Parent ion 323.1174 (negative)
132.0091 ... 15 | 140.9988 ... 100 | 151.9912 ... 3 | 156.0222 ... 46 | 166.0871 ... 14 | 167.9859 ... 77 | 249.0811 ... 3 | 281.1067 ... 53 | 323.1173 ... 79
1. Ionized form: [M-H]-
2. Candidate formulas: C16H21ClN2O3 (+1.9 ppm), C12H25N2O4PS (-8.0 ppm), C15H18F2N4S (+8.2 ppm); 49 CHNOPSFCl formulas within 10 ppm
3. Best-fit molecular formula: C16H21ClN2O3
4. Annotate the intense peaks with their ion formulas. 281.1067 C14H18ClN2O2-; 167.9859 C7H3ClNO2-; 166.0871 C9H12NO2-; 156.0222 C7H7ClNO-; 151.9912 C7H3ClNO-; 132.0091 C7H2NO2-
5. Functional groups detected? amide; methoxy; benzene ring; aryl chloride
6. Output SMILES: COc1ccc(Cl)cc1NC(=O)C(NC(C)=O)C1CCCC1
7. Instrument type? Bruker timsTOF Pro 2
8. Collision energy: 20/40/60 eV combined
9. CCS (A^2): 178.5
